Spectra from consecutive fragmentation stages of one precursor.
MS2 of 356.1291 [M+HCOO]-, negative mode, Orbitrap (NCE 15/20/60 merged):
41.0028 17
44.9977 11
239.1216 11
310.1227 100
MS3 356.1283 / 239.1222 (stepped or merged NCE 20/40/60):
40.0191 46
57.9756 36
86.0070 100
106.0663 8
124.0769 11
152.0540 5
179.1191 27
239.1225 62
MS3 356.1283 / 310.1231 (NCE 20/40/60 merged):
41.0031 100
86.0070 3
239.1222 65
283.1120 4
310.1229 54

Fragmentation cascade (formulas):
C15H22N3O5S-, minus CH2O2 gives C14H20N3O3S-
formula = C14H21N3O3S
smiles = O=C(NCC1(N2CCOCC2)CCSCC1)c1ccno1
